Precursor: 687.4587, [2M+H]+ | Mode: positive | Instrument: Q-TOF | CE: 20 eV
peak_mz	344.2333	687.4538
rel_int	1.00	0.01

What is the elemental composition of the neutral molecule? C20H29N3O2
Assign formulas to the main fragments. 344.2333 C20H30N3O2+
